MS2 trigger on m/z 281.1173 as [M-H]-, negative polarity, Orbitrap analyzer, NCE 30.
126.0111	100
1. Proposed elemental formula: C13H19ClN4O
2. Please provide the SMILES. C(=O)(NCCN1CCNCC1)Nc1ccc(Cl)cc1
